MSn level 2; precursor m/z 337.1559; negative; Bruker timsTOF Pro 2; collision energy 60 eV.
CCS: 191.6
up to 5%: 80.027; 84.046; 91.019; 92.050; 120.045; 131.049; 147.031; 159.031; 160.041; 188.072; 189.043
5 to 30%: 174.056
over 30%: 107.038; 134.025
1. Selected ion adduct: [M-H]-
2. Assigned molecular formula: C20H22N2O3
3. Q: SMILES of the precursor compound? CNC(=O)C1(C(=O)Nc2cccc(OCc3cccc(C)c3)c2)CC1
